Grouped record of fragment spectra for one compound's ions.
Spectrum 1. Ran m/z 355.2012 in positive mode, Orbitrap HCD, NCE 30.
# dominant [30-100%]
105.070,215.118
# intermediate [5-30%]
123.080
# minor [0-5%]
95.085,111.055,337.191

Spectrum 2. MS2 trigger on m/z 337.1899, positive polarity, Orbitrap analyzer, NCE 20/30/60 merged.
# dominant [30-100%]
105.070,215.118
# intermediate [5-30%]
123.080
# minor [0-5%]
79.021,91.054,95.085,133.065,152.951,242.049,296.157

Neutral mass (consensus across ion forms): 354.1939 from 355.2012 as [M+H]+, 354.1932 from 337.1899 as [M+H-H2O]+
{"formula": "C21H26N2O3", "fragments": "from the [M+H]+ precursor, 215.118 C13H15N2O+, 123.080 C8H11O+, 105.070 C8H9+", "smiles": "Cc1ccc(Cn2cccc(NC(=O)CC3(O)CCCCC3)c2=O)cc1"}
